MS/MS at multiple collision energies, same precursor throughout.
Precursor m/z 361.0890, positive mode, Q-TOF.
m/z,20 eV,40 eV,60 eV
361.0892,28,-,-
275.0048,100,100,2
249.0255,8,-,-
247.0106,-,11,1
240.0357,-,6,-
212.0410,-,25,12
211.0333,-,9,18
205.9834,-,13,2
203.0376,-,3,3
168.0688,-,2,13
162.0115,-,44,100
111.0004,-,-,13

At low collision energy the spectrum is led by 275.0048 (C13H8ClN2OS+); at high energy, 162.0115 (C7H4N3S+) takes over.
Which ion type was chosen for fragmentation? [M+H]+
Annotate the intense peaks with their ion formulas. 275.0048 C13H8ClN2OS+; 247.0106 C12H8ClN2S+; 212.0410 C12H8N2S+; 211.0333 C12H7N2S+; 162.0115 C7H4N3S+
Provide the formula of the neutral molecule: C17H17ClN4OS
Structural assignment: Cc1nn(-c2ccccc2Cl)c2sc(C(=O)N3CCC(N)C3)cc12
Putative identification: (3R)-1-[1-(2-chlorophenyl)-3-methyl-1H-thieno[2,3-c]pyrazole-5-carbonyl]pyrrolidin-3-amine
